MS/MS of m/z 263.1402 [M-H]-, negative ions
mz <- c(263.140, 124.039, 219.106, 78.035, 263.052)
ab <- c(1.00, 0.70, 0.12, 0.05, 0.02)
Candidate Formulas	C14H20N2O3 (+0.3 ppm), C12H22F2N2S (+1.1 ppm), C9H21ClN6O (+3.6 ppm), C14H23ClF2 (+7.0 ppm), C12H19F3N2O (+9.6 ppm); 13 CHNOPSFCl formulas within 10 ppm
Formula	C14H20N2O3
Fragments	124.039 C6H6NO2-, 78.035 C5H4N-
Name	4-(3-methyl-1H-pyrrole-2-carbonyl)-1,8-dioxa-4-azaspiro[5.5]undecane
Smiles	Cc1cc[nH]c1C(=O)N1CCOC2(CCCOC2)C1
Instrument	Bruker timsTOF Pro 2
Collision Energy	20 eV
Ccs	162.4
